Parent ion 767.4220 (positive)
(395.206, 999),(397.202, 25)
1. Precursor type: [2M+Na]+
2. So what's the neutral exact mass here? 372.2161
3. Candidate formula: C20H28N4O3
4. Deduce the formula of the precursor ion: C40H56N8NaO6+
5. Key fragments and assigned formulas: 395.206 C20H28N4NaO3+
6. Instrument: Bruker timsTOF Pro 2
7. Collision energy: 40 eV
8. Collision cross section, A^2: 272.9
